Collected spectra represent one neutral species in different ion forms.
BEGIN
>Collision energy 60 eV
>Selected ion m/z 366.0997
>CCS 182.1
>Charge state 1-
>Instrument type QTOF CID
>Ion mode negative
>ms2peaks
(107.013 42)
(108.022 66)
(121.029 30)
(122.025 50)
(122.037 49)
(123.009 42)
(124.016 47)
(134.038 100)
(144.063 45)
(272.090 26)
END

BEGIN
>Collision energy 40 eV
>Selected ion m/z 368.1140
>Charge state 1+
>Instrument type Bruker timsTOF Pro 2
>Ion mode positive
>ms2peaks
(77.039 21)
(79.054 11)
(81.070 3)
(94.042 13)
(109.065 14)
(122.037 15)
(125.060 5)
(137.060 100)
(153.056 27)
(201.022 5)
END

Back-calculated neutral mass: 367.1070 from 366.0997 as [M-H]-, 367.1067 from 368.1140 as [M+H]+.
formula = C15H20F3NO4S
fragments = from the [M+H]+ precursor, 122.037 C7H6O2+, 109.065 C7H9O+, 94.042 C6H6O+, 79.054 C6H7+, 77.039 C6H5+
smiles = COc1ccc(S(=O)(=O)NC2CCCC(C(F)(F)F)C2)cc1OC
